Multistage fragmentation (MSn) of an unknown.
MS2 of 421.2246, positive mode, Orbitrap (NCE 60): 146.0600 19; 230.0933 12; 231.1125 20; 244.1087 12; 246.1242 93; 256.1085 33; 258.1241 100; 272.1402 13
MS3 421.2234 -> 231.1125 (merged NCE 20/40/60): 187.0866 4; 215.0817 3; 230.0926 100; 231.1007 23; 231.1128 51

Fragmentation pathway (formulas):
C24H29N4O3+ -(C11H14N2O)-> C13H15N2O2+
Q: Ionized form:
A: [M+H]+
Q: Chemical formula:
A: C24H28N4O3
Q: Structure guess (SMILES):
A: COc1cc2nc(C3CC3)nc(N3CCN(c4ccccc4OC)CC3)c2cc1OC
